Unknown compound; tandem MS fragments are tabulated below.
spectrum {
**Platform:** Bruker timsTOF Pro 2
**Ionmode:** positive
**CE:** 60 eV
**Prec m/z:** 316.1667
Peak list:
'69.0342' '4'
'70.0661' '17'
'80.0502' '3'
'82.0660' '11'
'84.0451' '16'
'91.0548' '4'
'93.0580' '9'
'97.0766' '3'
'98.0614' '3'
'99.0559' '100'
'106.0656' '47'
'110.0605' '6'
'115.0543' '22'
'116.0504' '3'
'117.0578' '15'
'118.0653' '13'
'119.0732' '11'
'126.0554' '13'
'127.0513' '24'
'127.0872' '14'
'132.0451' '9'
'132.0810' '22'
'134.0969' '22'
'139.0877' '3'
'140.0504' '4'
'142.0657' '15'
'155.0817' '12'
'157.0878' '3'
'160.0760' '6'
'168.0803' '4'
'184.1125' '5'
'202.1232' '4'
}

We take [M+H]+, so the intact neutral weighs 316.1667 - 1.0073 = 315.1594 Da.
10 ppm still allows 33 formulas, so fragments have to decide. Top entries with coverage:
C17H21N3O3 +3.6 ppm, 94%
C11H22N7O2P +6.9 ppm, 90%
C14H25N3O3S -7.1 ppm, 81%
C10H18FN9O2 +8.5 ppm, 90%
Chosen: C17H21N3O3. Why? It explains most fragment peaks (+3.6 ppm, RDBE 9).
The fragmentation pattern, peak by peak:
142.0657 C10H8N+, loss of C7H14N2O3
134.0969 C9H12N+, loss of C8H10N2O3
132.0810 C9H10N+, loss of C8H12N2O3
127.0513 C5H7N2O2+, loss of C12H15NO
115.0543 C9H7+, loss of C8H15N3O3
106.0656 C7H8N+, loss of C10H14N2O3
99.0559 C4H7N2O+, loss of C13H15NO2
84.0451 C4H6NO+, loss of C13H16N2O2
70.0661 C4H8N+, loss of C13H14N2O3
Rough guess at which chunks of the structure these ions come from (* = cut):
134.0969 *N1c2ccccc2CC1C
132.0810 *N1c2ccccc2CC1C
127.0513 *CN1C(=O)CN(C)C1=O
115.0543 *c1ccccc1CC(*)C
Output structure CC1Cc2ccccc2N1C(=O)CCCN1C(=O)CN(C)C1=O, formula C17H21N3O3.
Isomeric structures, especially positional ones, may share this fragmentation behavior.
